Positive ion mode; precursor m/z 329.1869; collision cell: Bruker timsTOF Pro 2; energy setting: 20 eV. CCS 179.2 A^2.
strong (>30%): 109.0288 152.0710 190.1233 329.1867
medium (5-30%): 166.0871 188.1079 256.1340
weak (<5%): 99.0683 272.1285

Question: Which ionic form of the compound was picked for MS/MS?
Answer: [M+H]+
Question: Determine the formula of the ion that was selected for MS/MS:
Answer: C19H25N2O3+
Question: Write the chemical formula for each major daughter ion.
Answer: 190.1233 C12H16NO+; 152.0710 C8H10NO2+; 109.0288 C6H5O2+
Question: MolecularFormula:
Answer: C19H24N2O3
Question: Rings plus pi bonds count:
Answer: 9
Question: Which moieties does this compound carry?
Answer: amide, tertiary amine, benzene ring, morpholine, furan
Question: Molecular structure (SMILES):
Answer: Cc1ccoc1C(=O)N(C)CC1OCCN(C)C1c1ccccc1
